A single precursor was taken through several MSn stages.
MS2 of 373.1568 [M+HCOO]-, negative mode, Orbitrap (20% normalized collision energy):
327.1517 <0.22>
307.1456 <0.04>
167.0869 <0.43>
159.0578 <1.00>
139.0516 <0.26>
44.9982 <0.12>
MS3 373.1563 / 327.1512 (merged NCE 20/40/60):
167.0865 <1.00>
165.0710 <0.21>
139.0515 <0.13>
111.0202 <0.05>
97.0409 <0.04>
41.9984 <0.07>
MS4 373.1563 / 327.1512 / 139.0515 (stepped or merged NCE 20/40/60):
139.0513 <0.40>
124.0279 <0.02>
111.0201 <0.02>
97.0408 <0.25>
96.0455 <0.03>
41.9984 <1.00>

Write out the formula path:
C20H22FN2O4-, minus CH2O2 gives C19H20FN2O2-, minus C13H13F gives C6H7N2O2-
Q: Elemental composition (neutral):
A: C19H21FN2O2
Q: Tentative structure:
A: CC(NC(=O)C(c1ccccc1)c1ccccc1)C(=O)NCCF
